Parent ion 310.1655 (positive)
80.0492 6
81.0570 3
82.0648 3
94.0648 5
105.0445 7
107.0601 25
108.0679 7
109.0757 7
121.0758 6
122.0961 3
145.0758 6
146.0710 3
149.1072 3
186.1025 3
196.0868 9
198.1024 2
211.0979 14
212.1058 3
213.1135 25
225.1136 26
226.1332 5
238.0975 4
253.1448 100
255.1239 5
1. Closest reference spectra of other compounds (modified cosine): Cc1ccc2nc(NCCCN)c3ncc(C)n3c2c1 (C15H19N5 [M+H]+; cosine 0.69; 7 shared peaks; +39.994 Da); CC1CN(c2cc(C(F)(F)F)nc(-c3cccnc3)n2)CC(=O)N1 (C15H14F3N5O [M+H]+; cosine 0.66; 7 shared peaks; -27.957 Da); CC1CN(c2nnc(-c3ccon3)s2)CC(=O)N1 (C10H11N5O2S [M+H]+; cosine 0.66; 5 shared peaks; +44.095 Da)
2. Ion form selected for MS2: [M+H]+
3. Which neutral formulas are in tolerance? C17H27NS2 (-0.9 ppm), C13H24FNO6 (-1.8 ppm), C17H19N5O (-2.4 ppm), C14H25F2NO2S (+2.6 ppm); 11 CHNOPSFCl formulas within 5 ppm
4. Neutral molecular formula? C17H19N5O
5. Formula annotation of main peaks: 253.1448 C15H17N4+, 225.1136 C13H13N4+, 213.1135 C12H13N4+, 211.0979 C12H11N4+, 196.0868 C12H10N3+
6. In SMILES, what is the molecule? CC1=NOC(CNc2nc(-c3cccnc3)nc3c2CCC3)C1
7. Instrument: Orbitrap ID-X
8. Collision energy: 60% (normalized)
